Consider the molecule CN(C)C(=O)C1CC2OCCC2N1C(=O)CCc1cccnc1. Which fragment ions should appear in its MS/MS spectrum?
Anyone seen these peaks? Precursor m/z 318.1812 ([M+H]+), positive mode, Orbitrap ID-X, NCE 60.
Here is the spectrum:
low abundance, <5%	95.0487 [C6H7O+], 84.0804 [C5H10N+]
abundant, >30%	112.0753 [C6H10NO+], 94.0647 [C6H8N+], 134.0596 [C8H8NO+], 106.0648 [C7H8N+]
